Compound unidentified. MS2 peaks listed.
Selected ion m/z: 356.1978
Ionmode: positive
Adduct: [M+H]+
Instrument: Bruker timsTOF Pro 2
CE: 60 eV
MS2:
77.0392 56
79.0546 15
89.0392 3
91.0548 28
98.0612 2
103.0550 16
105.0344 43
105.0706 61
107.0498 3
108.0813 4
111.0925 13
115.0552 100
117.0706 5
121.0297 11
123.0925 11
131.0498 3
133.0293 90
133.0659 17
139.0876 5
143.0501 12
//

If [M+H]+ is correct, the neutral compound is 356.1978 - 1.0073 = 355.1905 Da.
Formula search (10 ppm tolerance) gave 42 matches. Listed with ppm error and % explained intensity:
C17H26FN3O4 -0.6 ppm, 95%
C20H25N3O3 +2.6 ppm, 97%
C14H26N7O2P +5.5 ppm, 100%
C17H29N3O3S -6.9 ppm, 95%
C13H22FN9O2 +7.0 ppm, 97%
Tie-break: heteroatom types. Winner C20H25N3O3 (+2.6 ppm, RDBE 10); runner-up C14H26N7O2P needs more element kinds.
Going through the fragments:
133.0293 C8H5O2+, loss of C12H21N3O
115.0552 C9H7+, loss of C11H19N3O3
105.0706 C8H9+, loss of C12H17N3O3
105.0344 C7H5O+, loss of C13H21N3O2; benzoyl
77.0392 C6H5+, loss of C14H21N3O3; phenyl
Assign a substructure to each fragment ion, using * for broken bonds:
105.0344 *C(=O)c1ccccc1*
77.0392 *c1ccccc1*
Here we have 2-cyclopropoxy-N-[(2R,3S)-2-(1,3,5-trimethyl-1H-pyrazol-4-yl)oxolan-3-yl]benzamide, C20H25N3O3, whose SMILES is Cc1nn(C)c(C)c1C1OCCC1NC(=O)c1ccccc1OC1CC1.
